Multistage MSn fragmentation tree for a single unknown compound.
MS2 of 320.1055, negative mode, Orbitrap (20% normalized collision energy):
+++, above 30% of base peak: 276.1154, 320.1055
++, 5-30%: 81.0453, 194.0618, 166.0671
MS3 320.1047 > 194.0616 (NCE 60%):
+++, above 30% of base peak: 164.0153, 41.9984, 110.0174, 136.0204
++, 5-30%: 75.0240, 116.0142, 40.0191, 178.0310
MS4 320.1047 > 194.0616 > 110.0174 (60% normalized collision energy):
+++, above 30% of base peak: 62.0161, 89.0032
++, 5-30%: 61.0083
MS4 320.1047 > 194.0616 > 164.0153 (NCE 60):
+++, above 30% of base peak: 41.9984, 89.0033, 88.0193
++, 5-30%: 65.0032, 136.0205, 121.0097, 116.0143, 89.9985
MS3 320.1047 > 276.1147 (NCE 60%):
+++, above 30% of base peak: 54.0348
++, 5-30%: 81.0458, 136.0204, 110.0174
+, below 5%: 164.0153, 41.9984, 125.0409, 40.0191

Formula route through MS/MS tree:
C15H15FN3O4- -(CO2)-> C14H15FN3O2-
Q: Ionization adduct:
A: [M-H]-
Q: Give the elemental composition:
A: C15H16FN3O4
Q: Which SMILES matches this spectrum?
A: COc1ccc(C(C)NC(=O)c2c(C(=O)O)cnn2C)cc1F
